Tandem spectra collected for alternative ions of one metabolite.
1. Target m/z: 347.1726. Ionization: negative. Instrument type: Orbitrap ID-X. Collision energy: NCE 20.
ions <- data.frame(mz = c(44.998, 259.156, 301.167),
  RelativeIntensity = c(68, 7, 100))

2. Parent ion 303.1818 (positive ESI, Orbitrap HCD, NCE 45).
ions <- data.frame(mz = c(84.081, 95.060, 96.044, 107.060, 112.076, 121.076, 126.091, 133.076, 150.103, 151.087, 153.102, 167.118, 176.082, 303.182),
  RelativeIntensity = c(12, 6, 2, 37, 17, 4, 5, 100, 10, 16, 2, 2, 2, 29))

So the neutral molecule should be 302.1744 from 347.1726 as [M+HCOO]-; 302.1745 from 303.1818 as [M+H]+.
{"formula": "C16H22N4O2", "fragments": "from the [M+HCOO]- precursor, 301.167 C16H21N4O2-; 259.156 C14H19N4O-", "smiles": "CC(=O)N1CCC(C(=O)NC2CN(c3ccccn3)C2)CC1"}
